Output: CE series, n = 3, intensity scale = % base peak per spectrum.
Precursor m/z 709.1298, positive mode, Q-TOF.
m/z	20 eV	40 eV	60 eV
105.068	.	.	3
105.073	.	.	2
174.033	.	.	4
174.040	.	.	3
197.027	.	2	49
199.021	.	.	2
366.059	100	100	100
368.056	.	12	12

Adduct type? [2M+Na]+. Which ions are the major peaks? 366.059 C18H17NNaO2S2+. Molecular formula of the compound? C18H17NO2S2. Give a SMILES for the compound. Cc1cccc(CS(=O)(=O)Cc2csc(-c3ccccc3)n2)c1.
